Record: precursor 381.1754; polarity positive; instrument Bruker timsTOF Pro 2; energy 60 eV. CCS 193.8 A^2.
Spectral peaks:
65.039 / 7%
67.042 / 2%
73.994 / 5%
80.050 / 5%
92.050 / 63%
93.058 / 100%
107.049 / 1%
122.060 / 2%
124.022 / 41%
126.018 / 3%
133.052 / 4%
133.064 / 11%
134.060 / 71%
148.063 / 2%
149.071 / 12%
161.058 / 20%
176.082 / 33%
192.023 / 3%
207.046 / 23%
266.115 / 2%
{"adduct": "[M+H]+", "formula": "C21H24N4OS", "smiles": "COc1ccc(-c2nnc(SCc3cccnc3)n2C2CCCCC2)cc1", "name": "3-({[4-cyclohexyl-5-(4-methoxyphenyl)-4H-1,2,4-triazol-3-yl]sulfanyl}methyl)pyridine"}
